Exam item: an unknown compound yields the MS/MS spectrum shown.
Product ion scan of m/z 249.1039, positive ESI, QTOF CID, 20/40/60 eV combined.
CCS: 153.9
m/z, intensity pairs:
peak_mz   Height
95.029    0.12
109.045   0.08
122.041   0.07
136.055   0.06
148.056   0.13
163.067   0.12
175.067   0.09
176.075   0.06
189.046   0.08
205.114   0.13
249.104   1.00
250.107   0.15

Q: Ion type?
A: [M+H]+
Q: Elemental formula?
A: C13H13FN2O2
Q: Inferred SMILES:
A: c1(-n2ncc(C(=O)O)c2CCC)cccc(F)c1
